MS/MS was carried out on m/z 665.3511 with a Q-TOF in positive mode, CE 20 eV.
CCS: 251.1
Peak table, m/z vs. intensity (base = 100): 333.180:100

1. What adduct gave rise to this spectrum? [2M+H]+
2. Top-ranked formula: C16H23F3N2O2
3. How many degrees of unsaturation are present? 5
